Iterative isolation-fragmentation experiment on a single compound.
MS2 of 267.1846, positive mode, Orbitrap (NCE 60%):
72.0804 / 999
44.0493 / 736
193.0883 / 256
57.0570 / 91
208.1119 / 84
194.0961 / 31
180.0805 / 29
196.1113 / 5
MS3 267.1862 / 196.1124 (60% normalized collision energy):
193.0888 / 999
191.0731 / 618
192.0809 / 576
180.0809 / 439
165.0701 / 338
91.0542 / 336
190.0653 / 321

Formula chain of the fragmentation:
C18H23N2+, minus C4H9N gives C14H14N+
{"adduct": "[M+H]+", "formula": "C18H22N2", "class": "Organoheterocyclic compounds > Benzazepines > Dibenzazepines", "name": "desipramine", "smiles": "CNCCCN1c2ccccc2CCc2ccccc21"}
